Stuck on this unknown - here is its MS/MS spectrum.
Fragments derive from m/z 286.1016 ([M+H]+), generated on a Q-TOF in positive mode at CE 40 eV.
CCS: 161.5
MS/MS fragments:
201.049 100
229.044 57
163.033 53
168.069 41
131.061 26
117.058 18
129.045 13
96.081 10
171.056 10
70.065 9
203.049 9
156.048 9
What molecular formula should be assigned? C15H15N3OS. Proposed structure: O=C1C(Sc2nncc3ccccc23)CCN1C1CC1.
